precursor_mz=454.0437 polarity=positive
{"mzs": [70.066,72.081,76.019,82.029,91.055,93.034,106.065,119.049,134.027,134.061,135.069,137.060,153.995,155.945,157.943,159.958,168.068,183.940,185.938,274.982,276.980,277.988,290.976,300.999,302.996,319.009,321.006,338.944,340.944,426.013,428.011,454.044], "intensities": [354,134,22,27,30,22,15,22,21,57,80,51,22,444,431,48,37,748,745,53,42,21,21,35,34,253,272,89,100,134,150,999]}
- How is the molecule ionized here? [M+H]+
- Neutral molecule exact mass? 453.0358
- Based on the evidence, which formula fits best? C18H20BrN3O4S
- Inferred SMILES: CCOc1ccc(NC(=O)c2cncc(Br)c2)cc1S(=O)(=O)N1CCCC1
- Instrument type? Bruker timsTOF Pro 2
- Energy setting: 20/40/60 eV combined
- Collision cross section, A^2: 195.2
